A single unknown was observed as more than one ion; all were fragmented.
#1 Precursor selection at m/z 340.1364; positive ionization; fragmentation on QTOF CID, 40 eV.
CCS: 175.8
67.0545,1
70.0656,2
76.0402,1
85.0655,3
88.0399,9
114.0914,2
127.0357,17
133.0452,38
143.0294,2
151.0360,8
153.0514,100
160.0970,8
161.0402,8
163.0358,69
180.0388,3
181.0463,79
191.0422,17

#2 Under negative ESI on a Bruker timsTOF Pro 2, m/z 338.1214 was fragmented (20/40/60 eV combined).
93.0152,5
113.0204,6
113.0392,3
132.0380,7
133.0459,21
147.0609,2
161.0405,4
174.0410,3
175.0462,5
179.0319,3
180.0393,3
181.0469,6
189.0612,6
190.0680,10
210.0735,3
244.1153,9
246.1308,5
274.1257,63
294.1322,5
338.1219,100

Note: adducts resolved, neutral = 339.1291 from 340.1364 as [M+H]+, 339.1287 from 338.1214 as [M-H]-.
{"formula": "C17H19F2NO4", "fragments": "from the [M+H]+ precursor, 181.0463 C10H7F2O+; 163.0358 C10H5F2+; 153.0514 C9H7F2+; 133.0452 C9H6F+; 127.0357 C7H5F2+", "smiles": "C1(c2ccc(F)cc2F)CC1C(=O)N(CC(=O)O)C1CCOCC1"}
